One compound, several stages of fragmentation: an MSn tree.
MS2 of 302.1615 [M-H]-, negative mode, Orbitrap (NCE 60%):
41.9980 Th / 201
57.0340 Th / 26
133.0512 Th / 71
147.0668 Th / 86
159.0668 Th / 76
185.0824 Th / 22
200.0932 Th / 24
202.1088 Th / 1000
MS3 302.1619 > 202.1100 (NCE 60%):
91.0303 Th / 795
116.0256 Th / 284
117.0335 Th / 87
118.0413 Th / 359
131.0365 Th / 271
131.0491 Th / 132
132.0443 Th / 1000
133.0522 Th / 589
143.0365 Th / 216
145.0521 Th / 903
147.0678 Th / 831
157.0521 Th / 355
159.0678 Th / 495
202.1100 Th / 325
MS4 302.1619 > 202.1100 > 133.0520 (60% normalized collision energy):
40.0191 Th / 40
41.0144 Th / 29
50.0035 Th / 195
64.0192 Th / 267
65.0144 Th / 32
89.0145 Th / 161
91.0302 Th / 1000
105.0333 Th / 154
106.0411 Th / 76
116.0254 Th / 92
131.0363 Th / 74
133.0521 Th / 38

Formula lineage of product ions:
C15H20N5O2- -(C5H8O2)-> C10H12N5- -(C4H7N)-> C6H5N4-
Question: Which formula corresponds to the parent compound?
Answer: C15H21N5O2
Question: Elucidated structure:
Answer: CC(C)(C)OC(=O)N1CCN(c2ncnc3cc[nH]c23)CC1
